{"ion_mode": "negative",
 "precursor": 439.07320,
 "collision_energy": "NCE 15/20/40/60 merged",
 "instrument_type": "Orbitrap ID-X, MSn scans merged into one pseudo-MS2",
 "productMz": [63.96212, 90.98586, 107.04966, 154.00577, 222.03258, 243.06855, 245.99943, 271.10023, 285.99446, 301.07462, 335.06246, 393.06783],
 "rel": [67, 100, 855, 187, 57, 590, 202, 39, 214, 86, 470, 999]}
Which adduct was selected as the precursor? [M+HCOO]-
Identify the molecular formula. C18H19ClN2O4S
Which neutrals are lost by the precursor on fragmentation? CH2O2 (formic acid from the adduct) to 393.06783
Functional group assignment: amide; aniline nitrogen; sulfonamide; benzene ring; aryl chloride
Give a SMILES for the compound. Cc1cccc(OCC(=O)Nc2ccc(Cl)c(N3CCCS3(=O)=O)c2)c1
